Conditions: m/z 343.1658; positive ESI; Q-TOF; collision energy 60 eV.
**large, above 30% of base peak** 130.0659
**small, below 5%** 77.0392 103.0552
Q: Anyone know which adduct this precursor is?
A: [M+H]+
Q: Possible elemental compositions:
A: C19H22N2O4 (+1.7 ppm), C17H24F2N2OS (+2.3 ppm), C15H29F2O2PS (-2.5 ppm), C16H26N2O4S (-8.2 ppm); 55 CHNOPSFCl formulas within 10 ppm
Q: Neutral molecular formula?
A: C19H22N2O4
Q: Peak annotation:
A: 130.0659 C9H8N+; 103.0552 C8H7+
Q: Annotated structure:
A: CC(=O)N1C=Cc2ccccc2C1CC(=O)NC1(C(=O)O)CCCC1
